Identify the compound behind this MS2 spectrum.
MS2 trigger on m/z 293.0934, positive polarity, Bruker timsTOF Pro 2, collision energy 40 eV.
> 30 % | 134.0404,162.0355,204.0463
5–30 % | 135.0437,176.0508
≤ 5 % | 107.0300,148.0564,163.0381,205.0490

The [M+H]+ assignment implies a neutral mass of 293.0934 - 1.0073 = 292.0861 Da.
Of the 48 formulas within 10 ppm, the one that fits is C14H13FN2O4 (+0.6 ppm, RDBE 9).
Annotated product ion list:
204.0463 C11H7FNO2+, loss of C3H7NO2
176.0508 C10H7FNO+, loss of C4H7NO3
162.0355 C9H5FNO+, loss of C5H9NO3
134.0404 C8H5FN+, loss of C6H9NO4
Here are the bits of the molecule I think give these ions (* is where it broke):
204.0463 *C(=O)c1nc(-c2ccccc2F)oc1C
176.0508 *c1nc(-c2ccccc2F)oc1C
162.0355 *c1nc(-c2ccccc2F)oc1*
Everything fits Cc1oc(-c2ccccc2F)nc1C(=O)N(C)CC(=O)O, a C14H13FN2O4 molecule.
